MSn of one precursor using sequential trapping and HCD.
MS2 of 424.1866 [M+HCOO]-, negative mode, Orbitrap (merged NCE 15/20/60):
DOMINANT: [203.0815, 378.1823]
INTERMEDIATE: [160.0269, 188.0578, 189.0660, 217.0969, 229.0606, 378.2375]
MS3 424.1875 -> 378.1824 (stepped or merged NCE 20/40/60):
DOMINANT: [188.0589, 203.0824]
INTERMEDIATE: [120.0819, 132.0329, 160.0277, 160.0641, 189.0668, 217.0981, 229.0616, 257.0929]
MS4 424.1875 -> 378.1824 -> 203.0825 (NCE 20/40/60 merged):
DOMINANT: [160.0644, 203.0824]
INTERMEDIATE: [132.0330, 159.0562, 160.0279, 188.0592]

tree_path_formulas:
C23H26N3O5- -(CH2O2)-> C22H24N3O3- -(C11H13NO)-> C11H11N2O2-
MolecularFormula: C22H25N3O3. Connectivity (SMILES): c1c2c(cc3c1nc(C(C)C)n3CC(=O)Nc1ccc(CC)cc1)OCCO2.
